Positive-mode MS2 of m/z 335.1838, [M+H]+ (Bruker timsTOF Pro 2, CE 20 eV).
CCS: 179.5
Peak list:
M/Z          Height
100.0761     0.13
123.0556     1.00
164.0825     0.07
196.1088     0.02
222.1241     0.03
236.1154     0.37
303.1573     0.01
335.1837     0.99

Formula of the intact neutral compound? C15H22N6O3
Structure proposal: CCn1c(C2CC(OC)CN2C(=O)c2cn(C)nc2C)n[nH]c1=O
